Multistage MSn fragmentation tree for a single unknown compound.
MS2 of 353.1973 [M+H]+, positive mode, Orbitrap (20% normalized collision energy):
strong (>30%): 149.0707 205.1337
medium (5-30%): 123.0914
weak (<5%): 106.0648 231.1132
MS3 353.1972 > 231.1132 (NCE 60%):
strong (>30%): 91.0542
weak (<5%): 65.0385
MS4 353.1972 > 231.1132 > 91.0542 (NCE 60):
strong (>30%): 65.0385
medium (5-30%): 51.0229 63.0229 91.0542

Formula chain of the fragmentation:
C20H25N4O2+ -(C7H10N2)-> C13H15N2O2+ -(C6H8N2O2)-> C7H7+
Q: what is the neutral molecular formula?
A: C20H24N4O2
Q: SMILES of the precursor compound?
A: CC(NC(=O)NC1CCCN(Cc2ccccc2)C1=O)c1ccccn1
